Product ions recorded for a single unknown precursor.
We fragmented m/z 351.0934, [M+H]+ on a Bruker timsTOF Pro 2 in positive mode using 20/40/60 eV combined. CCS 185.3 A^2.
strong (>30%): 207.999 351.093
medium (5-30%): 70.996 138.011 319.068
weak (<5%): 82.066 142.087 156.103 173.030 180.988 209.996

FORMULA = C17H19ClN2O2S
SMILES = c1sc(-c2ccc(Cl)cc2)nc1CN1CCC(C(=O)OC)CC1
